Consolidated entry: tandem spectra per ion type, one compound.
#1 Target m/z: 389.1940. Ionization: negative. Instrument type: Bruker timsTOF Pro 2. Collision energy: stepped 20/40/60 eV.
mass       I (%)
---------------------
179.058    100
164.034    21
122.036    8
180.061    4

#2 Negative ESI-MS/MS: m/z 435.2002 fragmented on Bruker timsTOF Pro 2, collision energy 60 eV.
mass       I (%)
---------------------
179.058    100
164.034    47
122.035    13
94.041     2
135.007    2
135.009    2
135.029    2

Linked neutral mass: 390.2013 from 389.1940 as [M-H]-; 390.2020 from 435.2002 as [M+HCOO]-
MolecularFormula:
C18H26N6O4
Major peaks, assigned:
from the [M-H]- precursor, 179.058 C7H7N4O2-
Proposed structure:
CC(NC(=O)CCCn1cnc2c1c(=O)n(C)c(=O)n2C)C(=O)N1CCCC1
